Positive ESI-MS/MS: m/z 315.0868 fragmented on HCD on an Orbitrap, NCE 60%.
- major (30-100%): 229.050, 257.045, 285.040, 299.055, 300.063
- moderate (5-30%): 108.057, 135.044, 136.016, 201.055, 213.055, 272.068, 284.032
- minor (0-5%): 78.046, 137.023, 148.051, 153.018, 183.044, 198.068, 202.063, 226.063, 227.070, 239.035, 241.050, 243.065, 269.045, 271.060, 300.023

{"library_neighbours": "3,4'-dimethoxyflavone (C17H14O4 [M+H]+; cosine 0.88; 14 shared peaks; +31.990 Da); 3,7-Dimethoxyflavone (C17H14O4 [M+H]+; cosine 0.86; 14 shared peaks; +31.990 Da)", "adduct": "[M+H]+", "candidate_formulas": "C17H14O6 (+1.5 ppm), C11H20Cl2N2O4 (-1.6 ppm), C12H21Cl2FN2S (+2.8 ppm), C13H18F4S2 (+2.9 ppm), C15H19FO2S2 (-4.9 ppm); 32 CHNOPSFCl formulas within 5 ppm", "formula": "C17H14O6", "fragments": "299.055 C16H11O6+, 285.040 C15H9O6+, 257.045 C14H9O5+", "class": "Flavonoids", "np_class": "Shikimates and Phenylpropanoids > Flavonoids", "smiles": "COc1ccc(-c2oc3cc(O)cc(O)c3c(=O)c2OC)cc1", "name": "Ermanin"}
